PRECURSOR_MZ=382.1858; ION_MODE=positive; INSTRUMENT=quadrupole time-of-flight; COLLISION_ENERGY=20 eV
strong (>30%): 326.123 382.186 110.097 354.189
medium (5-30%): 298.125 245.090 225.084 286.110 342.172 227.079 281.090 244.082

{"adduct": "[M+H]+", "formula": "C18H22F3N5O", "smiles": "CC(C)(C)n1cc(CN2CCNC(=O)C2c2ccccc2C(F)(F)F)nn1"}
